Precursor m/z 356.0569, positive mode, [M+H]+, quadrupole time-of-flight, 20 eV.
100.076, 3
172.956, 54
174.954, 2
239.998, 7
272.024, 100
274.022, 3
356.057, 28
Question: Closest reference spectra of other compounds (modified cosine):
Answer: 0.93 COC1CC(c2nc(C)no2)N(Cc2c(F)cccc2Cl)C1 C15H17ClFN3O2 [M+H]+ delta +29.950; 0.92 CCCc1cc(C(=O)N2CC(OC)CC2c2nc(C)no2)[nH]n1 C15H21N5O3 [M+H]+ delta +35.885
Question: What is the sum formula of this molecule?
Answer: C15H15Cl2N3O3
Question: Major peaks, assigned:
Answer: 272.024 C12H12Cl2NO2+; 239.998 C11H8Cl2NO+; 172.956 C7H3Cl2O+
Question: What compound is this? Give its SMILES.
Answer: COC1CC(c2nc(C)no2)N(C(=O)c2cc(Cl)cc(Cl)c2)C1
